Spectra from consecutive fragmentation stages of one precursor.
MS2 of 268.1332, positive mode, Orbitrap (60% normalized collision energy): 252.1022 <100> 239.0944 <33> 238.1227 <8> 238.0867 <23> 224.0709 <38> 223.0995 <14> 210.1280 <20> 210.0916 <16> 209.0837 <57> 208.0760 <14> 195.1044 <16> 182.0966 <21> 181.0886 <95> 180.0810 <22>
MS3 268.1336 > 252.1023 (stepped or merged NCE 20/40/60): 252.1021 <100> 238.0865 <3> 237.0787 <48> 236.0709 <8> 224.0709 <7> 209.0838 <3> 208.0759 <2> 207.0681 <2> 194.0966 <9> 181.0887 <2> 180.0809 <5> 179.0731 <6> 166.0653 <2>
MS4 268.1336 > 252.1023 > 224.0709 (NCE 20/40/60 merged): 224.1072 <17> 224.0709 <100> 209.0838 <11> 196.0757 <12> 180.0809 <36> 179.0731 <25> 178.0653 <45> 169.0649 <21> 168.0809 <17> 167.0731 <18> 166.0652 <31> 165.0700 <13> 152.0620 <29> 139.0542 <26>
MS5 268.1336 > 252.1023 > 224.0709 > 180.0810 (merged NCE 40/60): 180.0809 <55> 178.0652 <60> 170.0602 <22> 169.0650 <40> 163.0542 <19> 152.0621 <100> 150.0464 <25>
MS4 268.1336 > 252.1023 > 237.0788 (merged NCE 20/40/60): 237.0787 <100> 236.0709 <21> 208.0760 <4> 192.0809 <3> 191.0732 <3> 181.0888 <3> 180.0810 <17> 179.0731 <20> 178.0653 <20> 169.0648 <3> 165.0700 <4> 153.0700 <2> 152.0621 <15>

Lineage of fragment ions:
C17H18NO2+ -(CH4)-> C16H14NO2+ -(C2H4)-> C14H10NO2+ -(CO2)-> C13H10N+
C17H18NO2+ -(CH4)-> C16H14NO2+ -(CH3)-> C15H11NO2+
1. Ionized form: [M+H]+
2. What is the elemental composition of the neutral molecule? C17H17NO2
3. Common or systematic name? HLY78
4. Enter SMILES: CCc1cccc2c1N(C)Cc1cc3c(cc1-2)OCO3
